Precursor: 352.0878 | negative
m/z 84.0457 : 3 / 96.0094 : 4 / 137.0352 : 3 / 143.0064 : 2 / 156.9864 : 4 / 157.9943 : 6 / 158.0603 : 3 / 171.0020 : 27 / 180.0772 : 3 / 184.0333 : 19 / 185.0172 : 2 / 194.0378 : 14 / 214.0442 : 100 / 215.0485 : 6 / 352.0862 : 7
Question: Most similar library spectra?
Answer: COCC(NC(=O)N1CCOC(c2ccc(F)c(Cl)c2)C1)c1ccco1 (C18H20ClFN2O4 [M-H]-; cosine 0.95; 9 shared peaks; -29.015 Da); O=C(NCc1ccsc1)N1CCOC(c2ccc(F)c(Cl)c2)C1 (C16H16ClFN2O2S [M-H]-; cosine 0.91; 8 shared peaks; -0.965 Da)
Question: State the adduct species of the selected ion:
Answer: [M-H]-
Question: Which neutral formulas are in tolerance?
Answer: C16H17ClFN3O3 (+2.3 ppm), C11H22F3NO4S2 (+2.4 ppm), C11H18Cl2FN7O (+4.8 ppm), C13H15N5O7 (-5.9 ppm); 101 CHNOPSFCl formulas within 10 ppm
Question: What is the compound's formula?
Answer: C16H17ClFN3O3
Question: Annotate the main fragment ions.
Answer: 214.0442 C10H10ClFNO-, 194.0378 C10H9ClNO-, 184.0333 C9H8ClFN-, 171.0020 C8H5ClFO-, 156.9864 C7H3ClFO-, 96.0094 C4H2NO2-
Question: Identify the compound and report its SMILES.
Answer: O=C(NCc1cc(C)no1)N1CCOC(c2ccc(F)c(Cl)c2)C1
Question: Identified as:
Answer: 2-(3-chloro-4-fluorophenyl)-N-[(3-methyl-1,2-oxazol-5-yl)methyl]morpholine-4-carboxamide
Question: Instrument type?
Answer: Bruker timsTOF Pro 2
Question: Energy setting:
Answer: 20 eV
Question: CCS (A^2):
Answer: 184.8
